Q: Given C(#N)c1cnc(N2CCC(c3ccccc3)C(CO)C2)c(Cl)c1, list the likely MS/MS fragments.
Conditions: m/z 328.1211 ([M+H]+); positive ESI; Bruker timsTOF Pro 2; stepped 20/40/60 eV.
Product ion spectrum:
medium, 5-30%: 91.0549, 129.0705, 136.9905
strong, above 30% of base peak: 166.0172, 180.0329, 206.0486, 310.1114, 328.1219
CCS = 177.5
